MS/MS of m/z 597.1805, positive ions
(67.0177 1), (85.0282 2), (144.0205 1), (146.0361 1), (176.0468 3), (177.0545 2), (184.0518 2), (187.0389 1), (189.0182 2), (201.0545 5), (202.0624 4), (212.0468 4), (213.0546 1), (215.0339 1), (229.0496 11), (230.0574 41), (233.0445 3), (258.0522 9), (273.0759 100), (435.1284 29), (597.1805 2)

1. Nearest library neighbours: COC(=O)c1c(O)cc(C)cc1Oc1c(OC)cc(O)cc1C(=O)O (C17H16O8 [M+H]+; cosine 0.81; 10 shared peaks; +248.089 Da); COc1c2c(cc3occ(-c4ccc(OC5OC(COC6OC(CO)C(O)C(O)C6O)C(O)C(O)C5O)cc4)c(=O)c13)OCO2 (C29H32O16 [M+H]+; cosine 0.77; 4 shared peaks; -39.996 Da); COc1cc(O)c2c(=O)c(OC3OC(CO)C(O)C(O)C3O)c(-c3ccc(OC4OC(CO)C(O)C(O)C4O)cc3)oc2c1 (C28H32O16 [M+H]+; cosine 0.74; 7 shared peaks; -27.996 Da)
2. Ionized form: [M+H]+
3. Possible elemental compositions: C23H32Cl2F2N6O6 (+0.6 ppm), C30H30F2N4O3S2 (+0.8 ppm), C27H32O15 (-1.5 ppm), C25H32Cl2FN8O2P (-2.5 ppm); 429 CHNOPSFCl formulas within 5 ppm
4. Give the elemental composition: C27H32O15
5. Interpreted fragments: 435.1284 C21H23O10+; 273.0759 C15H13O5+; 258.0522 C14H10O5+; 230.0574 C13H10O4+; 229.0496 C13H9O4+; 212.0468 C13H8O3+
6. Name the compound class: Organoheterocyclic compounds / Naphthopyrans
7. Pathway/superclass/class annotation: Polyketides > Xanthones > Methyl xanthones
8. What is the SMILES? COc1cc(OC2OC(COC3OC(CO)C(O)C(O)C3O)C(O)C(O)C2O)c2c(c1)cc(O)c1c(=O)cc(C)oc12
9. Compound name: Isorubrofusarin-6-O-|A-gentiobioside
10. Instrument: Orbitrap ID-X, MSn scans merged into one pseudo-MS2
11. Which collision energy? stepped or merged NCE 15/20/30/40/60
